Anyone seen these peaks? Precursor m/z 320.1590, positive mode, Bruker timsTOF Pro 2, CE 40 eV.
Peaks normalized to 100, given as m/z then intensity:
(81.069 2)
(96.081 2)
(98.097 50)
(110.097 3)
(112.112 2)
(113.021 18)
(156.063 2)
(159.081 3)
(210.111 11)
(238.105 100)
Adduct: [M+H]+
Formula: C14H20F3N3O2
Smiles: Cc1cnn(CC2CCCCN2C(=O)COCC(F)(F)F)c1
